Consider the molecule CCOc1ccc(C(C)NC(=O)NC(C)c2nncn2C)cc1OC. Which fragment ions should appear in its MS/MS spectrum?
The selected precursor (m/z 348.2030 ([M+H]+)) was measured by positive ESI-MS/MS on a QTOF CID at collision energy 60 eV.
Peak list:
151.0761	217	C9H11O2+
136.0524	107	C6H6N3O+
119.0501	389	C8H7O+
110.0719	81	C5H8N3+
108.0580	34
95.0495	29	C6H7O+
91.0550	999	C7H7+
84.0560	316	C3H6N3+
79.0546	22	C6H7+
77.0394	24	C6H5+
65.0391	30
CCS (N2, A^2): 179.0
